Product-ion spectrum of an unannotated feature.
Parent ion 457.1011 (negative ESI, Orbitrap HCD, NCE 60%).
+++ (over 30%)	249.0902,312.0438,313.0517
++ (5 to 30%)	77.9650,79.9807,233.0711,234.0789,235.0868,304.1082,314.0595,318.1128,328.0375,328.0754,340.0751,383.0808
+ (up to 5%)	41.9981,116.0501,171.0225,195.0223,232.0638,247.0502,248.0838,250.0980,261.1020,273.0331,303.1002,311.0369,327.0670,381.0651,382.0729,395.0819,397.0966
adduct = [M-H]-
formula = C21H22N4O4S2
groups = amide, methoxy, aniline nitrogen, sulfonamide, thioether, benzene ring, pyridine
smiles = c1ccc2c(Nc3ccc(S(N)(=O)=O)cc3)cc(C(=O)N3CCSCC3)nc2c1OC
name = 4-{[8-METHOXY-2-(THIOMORPHOLINE-4-CARBONYL)QUINOLIN-4-YL]AMINO}BENZENE-1-SULFONAMIDE
